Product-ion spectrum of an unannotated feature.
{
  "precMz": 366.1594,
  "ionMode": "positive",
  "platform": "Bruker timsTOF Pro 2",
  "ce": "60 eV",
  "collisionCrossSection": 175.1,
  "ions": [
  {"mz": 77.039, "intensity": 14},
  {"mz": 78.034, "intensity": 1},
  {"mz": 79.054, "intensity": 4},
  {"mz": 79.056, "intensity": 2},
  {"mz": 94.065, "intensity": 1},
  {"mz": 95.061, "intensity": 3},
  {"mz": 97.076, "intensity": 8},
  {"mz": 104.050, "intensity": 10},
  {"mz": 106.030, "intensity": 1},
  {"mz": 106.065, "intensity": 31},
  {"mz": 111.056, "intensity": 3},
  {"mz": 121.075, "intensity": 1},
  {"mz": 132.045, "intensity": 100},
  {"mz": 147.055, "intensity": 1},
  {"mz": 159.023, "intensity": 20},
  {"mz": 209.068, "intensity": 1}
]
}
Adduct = [M+H]+
Formula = C16H23N5O3S
Smiles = Cc1nn(C(C)C)c(C)c1S(=O)(=O)NCc1cccc(NC(N)=O)c1
